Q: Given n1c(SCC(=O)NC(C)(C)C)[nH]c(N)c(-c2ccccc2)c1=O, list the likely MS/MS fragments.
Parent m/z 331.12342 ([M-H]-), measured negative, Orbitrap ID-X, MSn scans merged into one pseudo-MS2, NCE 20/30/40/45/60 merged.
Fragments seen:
>30%:
257.14051, 116.05060, 201.07803, 97.07716
5-30%:
232.05476 [C11H10N3OS-], 159.05636, 57.97554 [CNS-], 202.06205, 81.04581, 41.99838 [CNO-], 41.01437, 218.03909 [C10H8N3OS-], 258.03403 [C12H8N3O2S-], 72.97533 [C2HOS-], 331.12304 [C16H19N4O2S-]
<5%:
89.01792
